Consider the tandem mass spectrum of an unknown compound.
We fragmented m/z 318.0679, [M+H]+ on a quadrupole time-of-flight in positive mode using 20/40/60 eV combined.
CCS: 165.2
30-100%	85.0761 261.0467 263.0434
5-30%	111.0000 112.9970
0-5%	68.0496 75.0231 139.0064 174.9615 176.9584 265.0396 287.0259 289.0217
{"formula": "C12H16ClN3O3S", "smiles": "CNC(=O)N1CCN(S(=O)(=O)c2ccc(Cl)cc2)CC1"}
